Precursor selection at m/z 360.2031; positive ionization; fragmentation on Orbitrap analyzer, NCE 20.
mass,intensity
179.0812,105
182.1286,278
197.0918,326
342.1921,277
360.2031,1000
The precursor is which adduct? [M+H]+. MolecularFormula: C18H25N5O3. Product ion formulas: 342.1921 C18H24N5O2+; 182.1286 C9H16N3O+; 179.0812 C9H11N2O2+. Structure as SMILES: C1(C)OC(C)Cc2c(C(=O)N3CCC(C)(c4nc(C)no4)CC3)n[nH]c21.
